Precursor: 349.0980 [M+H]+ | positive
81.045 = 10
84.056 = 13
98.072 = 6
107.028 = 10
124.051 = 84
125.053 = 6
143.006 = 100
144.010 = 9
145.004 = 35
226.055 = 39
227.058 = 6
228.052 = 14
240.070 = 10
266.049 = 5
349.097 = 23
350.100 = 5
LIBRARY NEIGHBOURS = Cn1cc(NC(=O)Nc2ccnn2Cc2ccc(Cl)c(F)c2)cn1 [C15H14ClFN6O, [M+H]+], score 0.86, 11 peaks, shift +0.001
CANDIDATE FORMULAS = C15H14ClFN6O (+1.6 ppm), C8H22ClN6O3PS (+2.0 ppm), C9H16ClF3N6O3 (-5.0 ppm); 108 CHNOPSFCl formulas within 10 ppm
FORMULA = C15H14ClFN6O
FRAGMENTS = 226.055 C10H10ClFN3+; 143.006 C7H5ClF+; 124.051 C5H6N3O+; 107.028 C7H4F+; 84.056 C3H6N3+
GROUPS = urea, benzene ring, pyrazole, aryl fluoride, aryl chloride
SMILES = Cc1n[nH]cc1NC(=O)Nc1ccnn1Cc1ccc(Cl)c(F)c1
INSTRUMENT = Bruker timsTOF Pro 2
COLLISION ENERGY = stepped 20/40/60 eV
CCS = 170.1
